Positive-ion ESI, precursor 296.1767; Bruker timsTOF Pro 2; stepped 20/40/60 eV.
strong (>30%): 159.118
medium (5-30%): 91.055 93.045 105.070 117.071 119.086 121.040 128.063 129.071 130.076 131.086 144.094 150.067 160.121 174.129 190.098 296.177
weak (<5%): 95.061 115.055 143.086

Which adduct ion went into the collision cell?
[M+H]+
Enter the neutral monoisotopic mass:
295.1685
Major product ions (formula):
174.129 C12H16N+; 159.118 C12H15+; 144.094 C11H12+; 129.071 C10H9+; 93.045 C5H5N2+
Ion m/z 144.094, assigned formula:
C11H12+
Precursor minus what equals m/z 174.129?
C6H6N2O
Determine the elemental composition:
C18H21N3O
Top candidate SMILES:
c1cnc(C(=O)N2CCCC2c2ccc(C)c(C)c2)c(C)n1
